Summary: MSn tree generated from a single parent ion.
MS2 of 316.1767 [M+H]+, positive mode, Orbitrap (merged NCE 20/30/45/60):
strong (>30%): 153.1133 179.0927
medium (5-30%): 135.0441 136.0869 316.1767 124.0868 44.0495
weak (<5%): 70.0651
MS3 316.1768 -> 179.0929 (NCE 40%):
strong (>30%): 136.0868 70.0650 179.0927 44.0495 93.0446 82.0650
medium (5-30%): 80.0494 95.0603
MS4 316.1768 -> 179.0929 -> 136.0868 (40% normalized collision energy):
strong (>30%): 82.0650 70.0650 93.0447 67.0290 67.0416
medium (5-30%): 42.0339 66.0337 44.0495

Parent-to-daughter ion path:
C16H22N5O2+ -(C8H11NO)-> C8H11N4O+ -(CHNO)-> C7H10N3+
- Molecular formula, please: C16H21N5O2
- Assigned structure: CCOc1ccc(NC(=O)NCc2nccc(N(C)C)n2)cc1
